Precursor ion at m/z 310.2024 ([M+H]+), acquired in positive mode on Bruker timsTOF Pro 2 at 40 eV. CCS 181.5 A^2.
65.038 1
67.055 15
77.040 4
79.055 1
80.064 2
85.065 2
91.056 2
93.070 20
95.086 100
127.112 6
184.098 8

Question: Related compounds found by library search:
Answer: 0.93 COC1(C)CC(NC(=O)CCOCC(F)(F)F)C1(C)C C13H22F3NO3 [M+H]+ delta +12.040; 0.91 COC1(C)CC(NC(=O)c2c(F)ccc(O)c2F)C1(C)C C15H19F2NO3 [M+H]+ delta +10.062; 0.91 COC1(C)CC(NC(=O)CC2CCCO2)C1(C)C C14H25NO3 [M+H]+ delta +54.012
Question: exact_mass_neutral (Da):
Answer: 309.1940
Question: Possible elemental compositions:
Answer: C17H27NO4 (+3.6 ppm), C10H24FN7O3 (+8.6 ppm), C13H29FN3O2P (-9.8 ppm); 15 CHNOPSFCl formulas within 10 ppm
Question: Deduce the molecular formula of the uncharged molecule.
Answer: C17H27NO4
Question: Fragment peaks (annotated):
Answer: 95.086 C7H11+, 93.070 C7H9+, 67.055 C5H7+
Question: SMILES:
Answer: COC1(C)CC(NC(=O)C23CCC(C(=O)O)(CC2)C3)C1(C)C
Question: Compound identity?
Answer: 4-[(3-methoxy-2,2,3-trimethylcyclobutyl)carbamoyl]bicyclo[2.2.1]heptane-1-carboxylic acid
